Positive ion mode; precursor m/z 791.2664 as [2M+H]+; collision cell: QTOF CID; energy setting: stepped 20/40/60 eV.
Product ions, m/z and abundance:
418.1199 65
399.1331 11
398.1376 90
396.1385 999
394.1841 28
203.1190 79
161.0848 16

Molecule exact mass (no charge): 395.1304
Give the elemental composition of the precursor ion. C42H43N6O6S2+
Annotate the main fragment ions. 203.1190 C12H15N2O+
Suggest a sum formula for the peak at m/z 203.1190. C12H15N2O+
Give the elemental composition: C21H21N3O3S
Note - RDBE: 13
Substructure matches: lactam, sulfonamide, benzene ring, pyridine
Translate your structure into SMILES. c1ccc2cnccc2c1S(=O)(=O)N(CC)C1CCN(c2ccccc2)C1=O
